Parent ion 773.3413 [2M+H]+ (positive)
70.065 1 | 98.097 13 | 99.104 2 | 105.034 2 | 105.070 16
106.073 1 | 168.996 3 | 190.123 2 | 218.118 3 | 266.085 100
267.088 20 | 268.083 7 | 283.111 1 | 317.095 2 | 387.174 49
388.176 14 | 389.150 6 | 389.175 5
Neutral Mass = 386.1664
Formula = C21H26N2O3S
Fragments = 266.085 C13H16NO3S+; 105.070 C8H9+; 98.097 C6H12N+
Smiles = O=C(NCCc1ccccc1)c1cccc(S(=O)(=O)N2CCCCCC2)c1
Name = 3-(azepane-1-sulfonyl)-N-(2-phenylethyl)benzamide
Instrument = Bruker timsTOF Pro 2
Collision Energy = 60 eV
Ccs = 279.8
